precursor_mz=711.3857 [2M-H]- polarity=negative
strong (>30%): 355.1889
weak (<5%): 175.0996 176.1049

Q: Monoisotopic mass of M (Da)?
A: 356.1961
Q: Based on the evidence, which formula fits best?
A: C18H24N6O2
Q: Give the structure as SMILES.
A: C(C)Cc1noc(CCCC(=O)Nc2ccc3nnc(C(C)C)n3c2)n1
Q: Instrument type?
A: Bruker timsTOF Pro 2
Q: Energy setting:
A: 40 eV
Q: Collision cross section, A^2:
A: 270.9
